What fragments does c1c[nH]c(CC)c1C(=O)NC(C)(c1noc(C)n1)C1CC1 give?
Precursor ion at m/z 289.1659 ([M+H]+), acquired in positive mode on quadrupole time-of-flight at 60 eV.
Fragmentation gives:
Dominant (> 30 %) at m/z 79.0421, 94.0659, 107.0370, 122.0608.
Intermediate (5–30 %) at m/z 67.0542, 68.0498, 77.0387, 80.0494, 92.0498, 93.0578, 94.0291, 96.0808.
CCS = 167.8
